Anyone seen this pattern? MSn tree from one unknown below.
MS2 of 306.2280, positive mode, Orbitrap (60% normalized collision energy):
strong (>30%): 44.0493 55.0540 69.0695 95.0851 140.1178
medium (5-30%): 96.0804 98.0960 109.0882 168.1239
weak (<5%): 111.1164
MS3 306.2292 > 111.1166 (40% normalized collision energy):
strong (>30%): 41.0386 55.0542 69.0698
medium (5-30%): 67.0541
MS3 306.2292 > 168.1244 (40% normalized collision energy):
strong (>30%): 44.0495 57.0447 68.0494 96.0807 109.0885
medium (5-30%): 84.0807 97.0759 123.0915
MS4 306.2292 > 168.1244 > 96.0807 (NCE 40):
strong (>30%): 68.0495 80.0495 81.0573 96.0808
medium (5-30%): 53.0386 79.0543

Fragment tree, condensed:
C16H28N5O+ -(C8H13N5O)-> C8H15+
C16H28N5O+ -(C9H14O)-> C7H14N5+ -(CH4N4)-> C6H10N+
{"adduct": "[M+H]+", "formula": "C16H27N5O", "smiles": "CC1CCCCC1CC(=O)N1CCCC(Cc2nn[nH]n2)C1"}
